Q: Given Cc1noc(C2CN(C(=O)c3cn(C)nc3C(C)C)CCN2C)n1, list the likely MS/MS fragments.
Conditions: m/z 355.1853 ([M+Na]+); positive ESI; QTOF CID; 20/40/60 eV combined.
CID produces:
95.0483/58
123.0539/41 = C4H8N2NaO+
124.0589/22
133.0760/41 = C8H9N2+
151.0867/171 = C8H11N2O+
159.0157/43 = C6H4N2NaO2+
249.1717/51 = C13H21N4O+
271.1535/1000 = C13H20N4NaO+
355.1857/487 = C16H24N6NaO2+
CCS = 184.5
